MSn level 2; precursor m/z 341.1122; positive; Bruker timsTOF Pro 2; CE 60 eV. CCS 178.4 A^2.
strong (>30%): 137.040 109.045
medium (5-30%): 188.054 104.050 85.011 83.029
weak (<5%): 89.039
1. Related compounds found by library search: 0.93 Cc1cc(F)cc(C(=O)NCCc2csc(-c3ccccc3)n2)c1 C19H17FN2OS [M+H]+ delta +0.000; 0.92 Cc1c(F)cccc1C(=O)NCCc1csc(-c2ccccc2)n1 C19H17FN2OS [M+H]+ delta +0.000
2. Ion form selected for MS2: [M+H]+
3. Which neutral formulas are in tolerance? C19H17FN2OS (+1.1 ppm), C13H19ClF6O (+6.1 ppm), C8H19F3N4O5S (+6.2 ppm); 85 CHNOPSFCl formulas within 10 ppm
4. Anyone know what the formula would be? C19H17FN2OS
5. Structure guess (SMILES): c1cccc(-c2nc(CCNC(=O)c3cccc(C)c3F)cs2)c1
